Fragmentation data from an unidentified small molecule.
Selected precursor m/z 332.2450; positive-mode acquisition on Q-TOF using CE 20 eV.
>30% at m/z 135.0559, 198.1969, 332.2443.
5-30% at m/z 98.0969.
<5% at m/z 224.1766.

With [M+H]+ as the ion type, we get M = 332.2450 - 1.0073 = 331.2377.
Formula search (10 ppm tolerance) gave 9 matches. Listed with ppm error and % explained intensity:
C18H29N5O +1.5 ppm, 100%
C15H30FN5O2 -1.9 ppm, 56%
C16H34N3O2P -3.4 ppm, 56%
C17H33NO5 +5.6 ppm, 56%
Peak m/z 135.0559 is consistent with C7H7N2O+, a subformula of C18H29N5O but not of C17H33NO5.
C18H29N5O explains the most fragment signal, so it is taken as the formula (+1.5 ppm, 7 rings plus double bonds).
The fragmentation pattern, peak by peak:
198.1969 C11H24N3+, loss of C7H6N2O
135.0559 C7H7N2O+, loss of C11H23N3
98.0969 C6H12N+, loss of C12H18N4O
Structural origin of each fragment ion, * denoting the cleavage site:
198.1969 *NC1CCN(C2CCN(C)CC2)CC1
135.0559 *C(=O)Nc1ccc(C)nc1
98.0969 *C1CCN(C)CC1
Pretty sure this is Cc1ccc(NC(=O)NC2CCN(C3CCN(C)CC3)CC2)cn1 - formula checks out as C18H29N5O.
